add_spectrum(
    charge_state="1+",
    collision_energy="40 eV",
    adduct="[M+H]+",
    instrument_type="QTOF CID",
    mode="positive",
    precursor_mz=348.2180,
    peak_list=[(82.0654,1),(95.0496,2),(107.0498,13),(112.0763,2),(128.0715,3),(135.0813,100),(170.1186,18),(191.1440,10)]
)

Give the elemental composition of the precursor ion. C20H30NO4+
Which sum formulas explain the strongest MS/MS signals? 191.1440 C13H19O+; 170.1186 C9H16NO2+; 135.0813 C9H11O+; 128.0715 C6H10NO2+; 107.0498 C7H7O+
Loss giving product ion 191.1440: C7H11NO3
What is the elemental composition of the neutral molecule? C20H29NO4
Detected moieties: carboxylic acid; amide; benzene ring; piperidine
Deduced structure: CC(C)COc1ccc(C(C)(C)C(=O)N2CCC(C(=O)O)CC2)cc1
